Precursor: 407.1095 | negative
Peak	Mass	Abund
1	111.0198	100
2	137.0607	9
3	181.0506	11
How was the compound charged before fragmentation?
[M-H]-
Which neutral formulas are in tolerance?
C18H20N2O9 (-0.3 ppm), C14H31Cl2N2O3PS (-0.6 ppm), C15H12F4N10 (-3.6 ppm); 105 CHNOPSFCl formulas within 5 ppm
Molecular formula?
C18H20N2O9
What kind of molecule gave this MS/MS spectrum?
Pyrimidine nucleosides
Identify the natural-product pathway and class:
Carbohydrates / Nucleosides / Pyrimidine nucleos(t)ides
Putative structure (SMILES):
COc1cc(O)cc(C)c1C(=O)OC1C(CO)OC(n2ccc(=O)[nH]c2=O)C1O
Record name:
Kipukasin I
From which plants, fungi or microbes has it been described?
Aspergillus versicolor
Which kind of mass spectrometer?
Orbitrap ID-X
CE:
NCE 30%
